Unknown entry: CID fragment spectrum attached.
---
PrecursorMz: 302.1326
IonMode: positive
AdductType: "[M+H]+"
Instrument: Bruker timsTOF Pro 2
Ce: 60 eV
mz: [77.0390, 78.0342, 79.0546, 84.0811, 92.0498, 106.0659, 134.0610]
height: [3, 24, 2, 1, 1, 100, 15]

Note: [M+H]+ assumed; M = 302.1326 - 1.0073 = 301.1253 Da.
Of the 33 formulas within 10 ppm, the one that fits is C16H19N3OS (+1.5 ppm, RDBE 9).
Can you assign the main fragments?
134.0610 C8H8NO+, loss of C8H12N2S
106.0659 C7H8N+, loss of C9H12N2OS
78.0342 C5H4N+, loss of C11H16N2OS
Bond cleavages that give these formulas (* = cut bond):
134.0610 *C(=O)CCc1ccccn1
106.0659 *CCc1ccccn1
78.0342 *c1ccccn1
Answer: C16H19N3OS, O=C(CCc1ccccn1)N1CCCCC1c1nccs1
